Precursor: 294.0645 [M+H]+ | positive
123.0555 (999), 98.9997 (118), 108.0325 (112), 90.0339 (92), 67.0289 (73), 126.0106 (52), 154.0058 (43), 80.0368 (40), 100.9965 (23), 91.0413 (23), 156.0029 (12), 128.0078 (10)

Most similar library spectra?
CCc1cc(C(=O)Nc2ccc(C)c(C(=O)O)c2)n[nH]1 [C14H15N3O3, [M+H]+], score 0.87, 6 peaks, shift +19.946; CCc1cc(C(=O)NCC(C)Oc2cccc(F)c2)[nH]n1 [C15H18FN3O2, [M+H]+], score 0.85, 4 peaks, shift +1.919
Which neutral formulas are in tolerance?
C10H15NO7S (+1.0 ppm), C13H12ClN3O3 (+1.7 ppm), C8H13Cl2N7O (+4.6 ppm), C11H9ClFN7 (-6.7 ppm), C7H17Cl2N3O5 (+9.2 ppm); 52 CHNOPSFCl formulas within 10 ppm
Elemental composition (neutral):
C13H12ClN3O3
Main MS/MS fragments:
154.0058 C7H5ClNO+, 126.0106 C6H5ClN+, 123.0555 C6H7N2O+, 90.0339 C6H4N+, 80.0368 C4H4N2+, 67.0289 C3H3N2+
Deduced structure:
CCc1cc(C(=O)Nc2ccc(C(=O)O)c(Cl)c2)n[nH]1
Exam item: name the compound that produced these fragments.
2-chloro-4-(5-ethyl-1H-pyrazole-3-amido)benzoic acid
MS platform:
Bruker timsTOF Pro 2
Collision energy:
60 eV
CCS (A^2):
170.8
